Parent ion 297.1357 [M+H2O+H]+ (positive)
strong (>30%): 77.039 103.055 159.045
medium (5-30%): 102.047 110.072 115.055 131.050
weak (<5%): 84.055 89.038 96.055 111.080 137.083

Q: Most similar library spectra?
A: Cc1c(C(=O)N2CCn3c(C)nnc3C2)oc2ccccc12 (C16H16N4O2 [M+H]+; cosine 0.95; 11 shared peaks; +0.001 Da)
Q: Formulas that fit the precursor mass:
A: C15H19ClN2O (-2.6 ppm), C8H15F5N4O (+4.5 ppm), C15H18O5 (+8.8 ppm); 24 CHNOPSFCl formulas within 10 ppm
Q: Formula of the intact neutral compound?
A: C15H19ClN2O
Q: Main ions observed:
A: 115.055 C9H7+; 110.072 C7H10O+; 103.055 C8H7+; 102.047 C8H6+; 77.039 C6H5+
Q: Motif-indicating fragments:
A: 77.039 = phenyl
Q: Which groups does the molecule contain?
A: amide; secondary amine; benzene ring; piperazine; aryl chloride
Q: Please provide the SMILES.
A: C=CCCC(=O)N1CCNC(c2cccc(Cl)c2)C1
Q: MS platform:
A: Bruker timsTOF Pro 2
Q: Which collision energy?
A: 60 eV
Q: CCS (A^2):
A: 173.4
